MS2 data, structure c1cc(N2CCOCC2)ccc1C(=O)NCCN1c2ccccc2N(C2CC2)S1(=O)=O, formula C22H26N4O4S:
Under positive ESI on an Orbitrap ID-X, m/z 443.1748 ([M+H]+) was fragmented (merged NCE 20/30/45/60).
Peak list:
91.0538; 2
105.0696; 5
190.0861; 100
323.0782; 10
339.1089; 19
443.1718; 28
